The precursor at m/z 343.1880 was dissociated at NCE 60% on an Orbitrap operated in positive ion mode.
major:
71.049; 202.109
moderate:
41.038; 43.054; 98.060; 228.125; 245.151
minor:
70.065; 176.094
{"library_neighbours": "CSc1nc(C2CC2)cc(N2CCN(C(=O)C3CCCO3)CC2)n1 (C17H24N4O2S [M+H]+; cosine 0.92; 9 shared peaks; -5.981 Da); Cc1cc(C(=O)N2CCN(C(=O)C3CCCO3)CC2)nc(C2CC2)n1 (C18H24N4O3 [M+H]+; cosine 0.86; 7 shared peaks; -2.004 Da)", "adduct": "[M+H]+", "candidate_formulas": "C14H31O7P (0.0 ppm), C17H22N6O2 (+0.9 ppm), C13H27FN2O7 (+1.4 ppm); 22 CHNOPSFCl formulas within 5 ppm", "formula": "C17H22N6O2", "fragments": "245.151 C12H17N6+; 228.125 C12H14N5+; 202.109 C10H12N5+; 176.094 C8H10N5+; 98.060 C5H8NO+; 71.049 C4H7O+; 43.054 C3H7+; 41.038 C3H5+", "smiles": "Cc1cnn(-c2cc(N3CCN(C(=O)C4CCCO4)CC3)ncn2)c1", "name": "4-(4-methyl-1H-pyrazol-1-yl)-6-[4-(oxolane-2-carbonyl)piperazin-1-yl]pyrimidine"}
